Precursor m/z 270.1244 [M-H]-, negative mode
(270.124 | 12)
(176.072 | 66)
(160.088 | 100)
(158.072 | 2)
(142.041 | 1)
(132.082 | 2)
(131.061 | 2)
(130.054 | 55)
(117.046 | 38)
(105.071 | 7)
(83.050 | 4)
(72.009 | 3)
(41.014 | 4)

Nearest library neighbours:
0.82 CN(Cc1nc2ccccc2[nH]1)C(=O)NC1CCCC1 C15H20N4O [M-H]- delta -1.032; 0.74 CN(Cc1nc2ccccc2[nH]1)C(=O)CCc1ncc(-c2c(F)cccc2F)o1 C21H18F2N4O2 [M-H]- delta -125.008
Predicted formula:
C15H17N3O2
Exercise: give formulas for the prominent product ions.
160.088 C9H10N3-; 130.054 C8H6N2-; 117.046 C7H5N2-; 83.050 C5H7O-
Which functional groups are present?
amide, benzene ring, imidazole
Please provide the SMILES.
CC1=C(C(=O)N(C)Cc2nc3ccccc3[nH]2)CCO1
Which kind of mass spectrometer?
Orbitrap ID-X, MSn scans merged into one pseudo-MS2
Collision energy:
merged NCE 20/30/40/60
